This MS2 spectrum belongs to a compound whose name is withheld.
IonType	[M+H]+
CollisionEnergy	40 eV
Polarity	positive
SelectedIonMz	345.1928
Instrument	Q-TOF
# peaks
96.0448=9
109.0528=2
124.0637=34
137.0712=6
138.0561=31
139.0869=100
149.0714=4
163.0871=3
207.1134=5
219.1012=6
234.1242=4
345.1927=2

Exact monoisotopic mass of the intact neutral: 344.1848
Which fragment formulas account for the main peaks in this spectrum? 139.0869 C7H11N2O+; 138.0561 C7H8NO2+; 124.0637 C6H8N2O+
Molecular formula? C18H24N4O3
How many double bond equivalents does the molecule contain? 9
What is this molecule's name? N,N-dimethyl-3-({1-[5-(propan-2-yl)-1,2-oxazole-3-carbonyl]pyrrolidin-3-yl}oxy)pyridin-2-amine
Compound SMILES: CC(C)c1cc(C(=O)N2CCC(Oc3cccnc3N(C)C)C2)no1
